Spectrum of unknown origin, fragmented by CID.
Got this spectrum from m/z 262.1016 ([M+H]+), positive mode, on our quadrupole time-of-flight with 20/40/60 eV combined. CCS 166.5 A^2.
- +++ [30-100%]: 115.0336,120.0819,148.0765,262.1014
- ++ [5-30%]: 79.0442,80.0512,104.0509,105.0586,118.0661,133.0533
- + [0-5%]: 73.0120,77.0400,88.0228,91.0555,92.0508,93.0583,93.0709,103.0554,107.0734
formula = C13H15N3OS
smiles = Cc1csc(NC(=O)CC(C)c2ccncc2)n1
